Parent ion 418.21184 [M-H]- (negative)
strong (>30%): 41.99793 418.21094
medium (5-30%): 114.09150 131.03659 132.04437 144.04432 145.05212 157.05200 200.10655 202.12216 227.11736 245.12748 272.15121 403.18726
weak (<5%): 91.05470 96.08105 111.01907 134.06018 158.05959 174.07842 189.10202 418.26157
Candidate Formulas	C25H32ClF2N (0.0 ppm), C21H33F3NO2P (-2.3 ppm), C25H29N3O3 (-4.2 ppm); 41 CHNOPSFCl formulas within 5 ppm
Formula	C25H29N3O3
Fragments	144.04432 C9H6NO-; 132.04437 C8H6NO-; 41.99793 CNO-
Name	EiM08-27871
Smiles	COc1ccc2[nH]cc(CCNC(=O)C(CC(C)C)N3Cc4ccccc4C3=O)c2c1
Instrument	Orbitrap ID-X
Collision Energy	stepped or merged NCE 20/45/60
